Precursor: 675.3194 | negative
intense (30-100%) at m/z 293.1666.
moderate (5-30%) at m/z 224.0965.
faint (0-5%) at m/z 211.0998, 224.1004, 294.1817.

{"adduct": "[2M-H]-", "neutral_mass": "338.1630", "formula": "C20H22N2O3", "smiles": "Cc1nc(C(=O)N(Cc2ccccc2)C(C)C2CC2)ccc1C(=O)O", "instrument": "Bruker timsTOF Pro 2", "collision_energy": "60 eV", "ccs": "261.9"}
